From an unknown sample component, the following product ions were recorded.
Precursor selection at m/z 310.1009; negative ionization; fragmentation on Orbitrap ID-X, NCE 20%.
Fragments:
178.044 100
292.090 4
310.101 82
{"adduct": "[M-H]-", "formula": "C17H17N3OS", "rdbe": "11", "name": "N-[2-METHYL-5-(1H-PYRAZOL-5-YL)THIOPHEN-3-YL]-3-PHENYLPROPANAMIDE", "smiles": "Cc1sc(-c2ccn[nH]2)cc1NC(=O)CCc1ccccc1"}
